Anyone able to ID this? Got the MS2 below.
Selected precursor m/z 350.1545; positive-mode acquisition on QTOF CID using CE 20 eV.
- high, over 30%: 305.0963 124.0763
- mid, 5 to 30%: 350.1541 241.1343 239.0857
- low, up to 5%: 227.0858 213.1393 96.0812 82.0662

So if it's [M+H]+, the molecule itself is 350.1545 - 1.0073 = 349.1472 Da.
Mass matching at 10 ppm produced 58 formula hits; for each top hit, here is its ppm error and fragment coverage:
C15H17F2N7O +2.7 ppm, 100%
C17H23N3O3S +3.5 ppm, 100%
C15H20FN7S -3.6 ppm, 100%
C18H16FN7 +6.0 ppm, 100%
Coverage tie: C17H23N3O3S and C18H16FN7. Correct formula C17H23N3O3S, mass error +3.5 ppm, RDBE 8.
Subformula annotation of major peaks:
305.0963 C15H17N2O3S+, loss of dimethylamine or ethylamine (C2H7N)
241.1343 C15H17N2O+, loss of C2H7NO2S
239.0857 C11H15N2O2S+, loss of C6H9NO
124.0763 C7H10NO+, loss of C10H14N2O2S
The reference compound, c1cc2c(cc1S(=O)(=O)N(C)C)N(Cc1ncc(C(C)C)o1)CC2, has the formula C17H23N3O3S.
